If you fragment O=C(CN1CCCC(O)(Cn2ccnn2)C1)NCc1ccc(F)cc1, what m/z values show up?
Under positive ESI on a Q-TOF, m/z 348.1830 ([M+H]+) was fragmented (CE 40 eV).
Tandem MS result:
96.0812 52
98.0604 11
108.0812 25
109.0453 100
110.0969 34
126.0922 57
195.1244 22
261.1404 86
Ion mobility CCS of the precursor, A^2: 184.2
